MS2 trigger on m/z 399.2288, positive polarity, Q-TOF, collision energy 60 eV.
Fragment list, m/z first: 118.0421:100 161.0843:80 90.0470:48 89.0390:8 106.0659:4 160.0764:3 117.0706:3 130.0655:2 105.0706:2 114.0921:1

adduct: [M+H]+
formula: C23H30N2O4
smiles: COc1ccc(OCCNC(=O)c2ccc(CN3CC(C)OC(C)C3)cc2)cc1
